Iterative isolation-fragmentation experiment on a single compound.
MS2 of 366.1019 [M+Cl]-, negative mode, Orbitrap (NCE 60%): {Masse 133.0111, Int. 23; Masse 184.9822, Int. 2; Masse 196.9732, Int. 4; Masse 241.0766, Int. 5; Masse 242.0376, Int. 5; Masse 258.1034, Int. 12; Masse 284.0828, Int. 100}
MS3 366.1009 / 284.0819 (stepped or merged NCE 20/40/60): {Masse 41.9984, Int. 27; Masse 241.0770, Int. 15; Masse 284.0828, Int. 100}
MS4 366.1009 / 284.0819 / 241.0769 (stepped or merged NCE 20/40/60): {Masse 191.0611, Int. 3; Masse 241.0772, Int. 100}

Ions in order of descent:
C20H17ClN3O2-, minus C2H7ClO gives C18H10N3O-, minus CHNO gives C17H9N2-
{"formula": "C20H17N3O2", "smiles": "CCOC(=O)Nc1cccc(-c2nccc3c2[nH]c2ccccc23)c1"}
